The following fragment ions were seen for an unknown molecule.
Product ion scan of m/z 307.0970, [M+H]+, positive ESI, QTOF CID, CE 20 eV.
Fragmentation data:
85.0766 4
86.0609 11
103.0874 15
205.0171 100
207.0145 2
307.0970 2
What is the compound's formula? C14H15ClN4O2
2D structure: NC(=O)CCCNC(=O)c1c[nH]nc1-c1cccc(Cl)c1
